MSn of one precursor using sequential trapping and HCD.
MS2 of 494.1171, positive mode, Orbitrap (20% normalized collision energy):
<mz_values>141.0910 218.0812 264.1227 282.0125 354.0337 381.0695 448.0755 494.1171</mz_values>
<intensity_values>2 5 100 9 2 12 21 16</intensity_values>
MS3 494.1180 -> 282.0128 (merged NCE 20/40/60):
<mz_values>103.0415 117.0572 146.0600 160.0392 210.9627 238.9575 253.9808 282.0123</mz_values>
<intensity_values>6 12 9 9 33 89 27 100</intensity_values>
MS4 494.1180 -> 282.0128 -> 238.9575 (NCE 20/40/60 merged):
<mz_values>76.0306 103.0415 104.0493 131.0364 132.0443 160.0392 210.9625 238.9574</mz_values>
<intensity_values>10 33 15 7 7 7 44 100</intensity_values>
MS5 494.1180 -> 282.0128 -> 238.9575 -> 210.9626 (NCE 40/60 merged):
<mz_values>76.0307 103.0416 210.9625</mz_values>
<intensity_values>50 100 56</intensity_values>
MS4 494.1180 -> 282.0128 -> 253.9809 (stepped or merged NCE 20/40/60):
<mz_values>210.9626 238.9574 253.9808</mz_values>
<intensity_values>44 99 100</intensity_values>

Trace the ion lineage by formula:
C23H29BrNO6+ -(C11H16O4)-> C12H13BrNO2+ -(C3H7)-> C9H6BrNO2+ -(CO)-> C8H6BrNO+
C23H29BrNO6+ -(C11H16O4)-> C12H13BrNO2+ -(C2H4)-> C10H9BrNO2+
adduct	[M+H]+
formula	C23H28BrNO6
smiles	CCOC(=O)C1=C(N)OC2=C(C(=O)CC(C)(C)C2)C1c1cc(Br)c(OC)c(OCC)c1
